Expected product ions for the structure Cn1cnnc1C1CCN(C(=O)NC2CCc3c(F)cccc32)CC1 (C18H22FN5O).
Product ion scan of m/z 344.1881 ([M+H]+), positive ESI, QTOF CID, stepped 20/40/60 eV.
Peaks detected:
[193.109, 1.00]; [210.136, 0.32]; [135.061, 0.21]; [150.103, 0.16]; [115.055, 0.06]; [123.079, 0.05]; [122.072, 0.05]; [133.045, 0.03]
CCS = 182.3
